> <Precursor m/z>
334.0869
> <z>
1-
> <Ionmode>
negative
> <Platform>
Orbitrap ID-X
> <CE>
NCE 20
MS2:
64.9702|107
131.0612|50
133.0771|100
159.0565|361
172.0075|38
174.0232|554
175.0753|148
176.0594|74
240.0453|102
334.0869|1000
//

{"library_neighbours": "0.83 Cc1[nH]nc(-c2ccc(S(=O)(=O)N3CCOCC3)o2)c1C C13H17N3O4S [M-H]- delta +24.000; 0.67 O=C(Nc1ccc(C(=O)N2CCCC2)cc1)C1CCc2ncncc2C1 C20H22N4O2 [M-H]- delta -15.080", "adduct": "[M-H]-", "neutral_mass": "335.0940", "formula": "C15H17N3O4S", "fragments": "240.0453 C9H10N3O3S-; 174.0232 C6H8NO3S-; 172.0075 C6H6NO3S-; 159.0565 C9H7N2O-; 133.0771 C8H9N2-; 131.0612 C8H7N2-; 64.9702 HO2S-", "name": "5-(3,4-DIMETHYL-1H-PYRAZOL-5-YL)-N-[(5-METHYLFURAN-2-YL)METHYL]FURAN-2-SULFONAMIDE", "smiles": "Cc1ccc(CNS(=O)(=O)c2ccc(-c3n[nH]c(C)c3C)o2)o1"}
